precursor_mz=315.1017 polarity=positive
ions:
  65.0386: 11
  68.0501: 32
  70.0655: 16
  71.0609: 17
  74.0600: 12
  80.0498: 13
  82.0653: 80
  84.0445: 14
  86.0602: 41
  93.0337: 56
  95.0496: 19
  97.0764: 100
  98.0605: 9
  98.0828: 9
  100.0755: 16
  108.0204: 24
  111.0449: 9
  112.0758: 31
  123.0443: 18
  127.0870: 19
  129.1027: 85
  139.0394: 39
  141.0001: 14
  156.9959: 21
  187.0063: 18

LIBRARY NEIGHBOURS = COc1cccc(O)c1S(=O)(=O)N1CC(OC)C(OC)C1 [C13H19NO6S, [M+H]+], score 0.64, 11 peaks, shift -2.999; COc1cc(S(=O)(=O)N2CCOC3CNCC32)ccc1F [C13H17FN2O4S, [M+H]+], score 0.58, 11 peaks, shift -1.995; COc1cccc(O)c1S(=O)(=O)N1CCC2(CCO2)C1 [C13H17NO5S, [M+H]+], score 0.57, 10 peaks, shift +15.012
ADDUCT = [M+H]+
CANDIDATE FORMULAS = C13H24ClFOS2 (+1.0 ppm), C19H16F2S (+1.1 ppm), C11H12F2N6O3 (+1.7 ppm), C13H18N2O5S (+2.5 ppm), C15H20Cl2N2O (-2.7 ppm); 61 CHNOPSFCl formulas within 10 ppm
FORMULA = C13H18N2O5S
SMILES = COc1cccc(O)c1S(=O)(=O)N1CC(NC2COC2)C1
INSTRUMENT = Bruker timsTOF Pro 2
COLLISION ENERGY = 40 eV
CCS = 169.3
